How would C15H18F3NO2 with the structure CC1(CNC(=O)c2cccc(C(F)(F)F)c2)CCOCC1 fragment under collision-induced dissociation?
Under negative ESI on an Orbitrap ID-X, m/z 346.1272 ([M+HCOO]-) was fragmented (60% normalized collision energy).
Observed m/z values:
over 30%: 44.9977 / 145.0264 [C7H4F3-]
5 to 30%: 189.0161 / 300.1210 [C15H17F3NO2-]
